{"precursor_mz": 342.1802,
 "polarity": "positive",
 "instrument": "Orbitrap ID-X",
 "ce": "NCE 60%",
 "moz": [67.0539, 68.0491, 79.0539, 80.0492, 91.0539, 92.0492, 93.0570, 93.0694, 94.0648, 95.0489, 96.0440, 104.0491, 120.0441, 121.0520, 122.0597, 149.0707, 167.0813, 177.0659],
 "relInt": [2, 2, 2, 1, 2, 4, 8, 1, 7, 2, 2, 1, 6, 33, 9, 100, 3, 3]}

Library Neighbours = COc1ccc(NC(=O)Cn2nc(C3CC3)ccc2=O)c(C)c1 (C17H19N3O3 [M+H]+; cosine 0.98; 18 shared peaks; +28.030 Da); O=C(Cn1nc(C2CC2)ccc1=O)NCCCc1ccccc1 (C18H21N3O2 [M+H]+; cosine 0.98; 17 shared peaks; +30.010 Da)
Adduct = [M+H]+
Formula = C19H23N3O3
Fragments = 149.0707 C8H9N2O+; 121.0520 C7H7NO+; 120.0441 C7H6NO+
Smiles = c1(=O)ccc(C2CC2)nn1CC(=O)NCCOc1cc(C)cc(C)c1
